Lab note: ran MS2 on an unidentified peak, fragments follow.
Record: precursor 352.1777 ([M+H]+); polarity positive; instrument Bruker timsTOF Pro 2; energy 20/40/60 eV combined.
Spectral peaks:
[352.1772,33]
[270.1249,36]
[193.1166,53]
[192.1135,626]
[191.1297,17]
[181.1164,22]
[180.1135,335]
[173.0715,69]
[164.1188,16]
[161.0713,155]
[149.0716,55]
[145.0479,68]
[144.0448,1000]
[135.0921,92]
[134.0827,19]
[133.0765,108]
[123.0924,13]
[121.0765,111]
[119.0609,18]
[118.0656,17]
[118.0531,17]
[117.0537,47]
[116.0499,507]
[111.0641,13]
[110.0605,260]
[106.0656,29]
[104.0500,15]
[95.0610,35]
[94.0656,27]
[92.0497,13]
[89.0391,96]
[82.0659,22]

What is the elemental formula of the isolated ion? C19H22N5O2+. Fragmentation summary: 192.1135 C10H14N3O+, 180.1135 C9H14N3O+, 144.0448 C9H6NO+, 116.0499 C8H6N+, 110.0605 C6H8NO+. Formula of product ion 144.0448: C9H6NO+. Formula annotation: C19H21N5O2. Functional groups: amide, lactam, pyridine, pyrazole. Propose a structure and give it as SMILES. CN1C(=O)CC(CNC(=O)c2cc3ccccn3c2)C1c1cnn(C)c1. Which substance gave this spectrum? N-{[(2R,3S)-1-methyl-2-(1-methyl-1H-pyrazol-4-yl)-5-oxopyrrolidin-3-yl]methyl}indolizine-2-carboxamide.
